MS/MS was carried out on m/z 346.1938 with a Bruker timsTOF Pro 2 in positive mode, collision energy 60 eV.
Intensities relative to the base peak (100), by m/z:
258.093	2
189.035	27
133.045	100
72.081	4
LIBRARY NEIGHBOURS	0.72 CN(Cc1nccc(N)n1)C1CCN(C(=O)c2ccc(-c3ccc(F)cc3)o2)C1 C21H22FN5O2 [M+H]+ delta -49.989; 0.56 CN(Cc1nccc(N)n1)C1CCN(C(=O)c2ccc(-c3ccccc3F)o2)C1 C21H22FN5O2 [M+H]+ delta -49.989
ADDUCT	[M+H]+
FORMULA	C19H24FN3O2
SMILES	CN(C)CCN1CCN(C(=O)c2ccc(-c3ccc(F)cc3)o2)CC1
NAME	(2-{4-[5-(4-fluorophenyl)furan-2-carbonyl]piperazin-1-yl}ethyl)dimethylamine
